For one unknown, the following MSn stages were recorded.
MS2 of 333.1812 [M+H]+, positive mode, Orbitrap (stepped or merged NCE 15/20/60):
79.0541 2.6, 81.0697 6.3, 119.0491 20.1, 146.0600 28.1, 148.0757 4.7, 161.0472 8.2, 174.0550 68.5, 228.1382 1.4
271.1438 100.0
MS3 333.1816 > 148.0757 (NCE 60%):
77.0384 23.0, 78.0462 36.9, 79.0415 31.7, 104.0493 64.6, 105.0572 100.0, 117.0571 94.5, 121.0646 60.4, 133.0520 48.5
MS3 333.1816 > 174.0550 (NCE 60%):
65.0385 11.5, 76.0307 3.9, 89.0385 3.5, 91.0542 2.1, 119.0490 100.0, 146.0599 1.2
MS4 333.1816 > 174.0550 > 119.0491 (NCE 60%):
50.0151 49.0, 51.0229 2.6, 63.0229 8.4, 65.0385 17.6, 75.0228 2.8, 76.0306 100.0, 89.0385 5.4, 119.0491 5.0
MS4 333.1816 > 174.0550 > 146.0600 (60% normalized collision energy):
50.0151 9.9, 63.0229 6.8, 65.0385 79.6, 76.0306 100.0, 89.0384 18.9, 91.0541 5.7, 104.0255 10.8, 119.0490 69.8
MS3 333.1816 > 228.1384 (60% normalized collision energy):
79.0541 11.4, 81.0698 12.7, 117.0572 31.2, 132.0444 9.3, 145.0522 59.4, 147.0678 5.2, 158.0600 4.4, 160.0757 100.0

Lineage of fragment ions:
C18H25N2O4+ -(C9H15NO3)-> C9H10NO+
C18H25N2O4+ -(C8H17NO2)-> C10H8NO2+ -(C2HNO)-> C8H7O+
C18H25N2O4+ -(C8H17NO2)-> C10H8NO2+ -(CO)-> C9H8NO+
Proposed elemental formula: C18H24N2O4. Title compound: N-((1-(2-hydroxyethoxy)cyclopentyl)methyl)-6-methoxy-1H-indole-2-carboxamide. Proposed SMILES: c1cc(OC)cc2[nH]c(C(=O)NCC3(OCCO)CCCC3)cc12.
